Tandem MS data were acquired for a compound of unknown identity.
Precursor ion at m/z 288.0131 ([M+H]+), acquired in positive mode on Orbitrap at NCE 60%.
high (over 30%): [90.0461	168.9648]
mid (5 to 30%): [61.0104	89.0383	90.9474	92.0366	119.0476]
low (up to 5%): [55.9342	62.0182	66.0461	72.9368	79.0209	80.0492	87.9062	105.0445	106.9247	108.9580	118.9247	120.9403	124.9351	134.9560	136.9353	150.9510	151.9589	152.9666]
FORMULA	C13H10BrN3
SMILES	N#Cc1ccc(NCc2cccc(Br)c2)cn1
